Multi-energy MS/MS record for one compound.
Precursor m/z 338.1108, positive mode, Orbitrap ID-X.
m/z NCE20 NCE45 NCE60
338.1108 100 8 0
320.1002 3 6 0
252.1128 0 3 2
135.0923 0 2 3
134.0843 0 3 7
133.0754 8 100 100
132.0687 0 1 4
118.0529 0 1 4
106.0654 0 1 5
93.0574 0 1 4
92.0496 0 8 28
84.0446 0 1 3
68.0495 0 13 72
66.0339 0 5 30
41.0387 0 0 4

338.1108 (C16H15F3N3O2+) is most intense at low collision energy but is overtaken by 133.0754 (C8H9N2+) at high collision energy.
Q: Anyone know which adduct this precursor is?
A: [M+H]+
Q: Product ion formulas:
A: 133.0754 C8H9N2+, 92.0496 C6H6N+
Q: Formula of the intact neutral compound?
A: C16H14F3N3O2
Q: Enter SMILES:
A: Cc1cc(C(=O)Nc2ccccc2OC(F)(F)F)nc(C2CC2)n1
